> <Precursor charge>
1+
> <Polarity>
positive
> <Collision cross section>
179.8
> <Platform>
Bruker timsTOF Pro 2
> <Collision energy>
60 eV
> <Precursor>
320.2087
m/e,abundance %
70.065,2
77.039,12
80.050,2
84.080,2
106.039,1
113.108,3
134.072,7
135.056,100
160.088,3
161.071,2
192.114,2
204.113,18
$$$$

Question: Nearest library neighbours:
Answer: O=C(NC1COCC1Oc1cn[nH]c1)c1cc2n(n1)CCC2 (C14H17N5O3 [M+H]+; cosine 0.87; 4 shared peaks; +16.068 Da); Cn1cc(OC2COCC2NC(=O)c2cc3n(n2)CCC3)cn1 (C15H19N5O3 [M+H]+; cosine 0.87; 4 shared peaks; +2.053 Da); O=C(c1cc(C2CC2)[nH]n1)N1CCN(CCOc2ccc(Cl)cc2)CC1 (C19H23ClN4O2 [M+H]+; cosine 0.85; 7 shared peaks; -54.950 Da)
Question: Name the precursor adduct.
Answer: [M+H]+
Question: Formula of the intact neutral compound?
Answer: C16H25N5O2
Question: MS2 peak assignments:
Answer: 204.113 C11H14N3O+; 135.056 C7H7N2O+; 134.072 C7H8N3+; 113.108 C6H13N2+
Question: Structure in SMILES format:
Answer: C1Cc2[nH]nc(C(=O)N3CCCN(CC(=O)NCC)CC3)c2C1
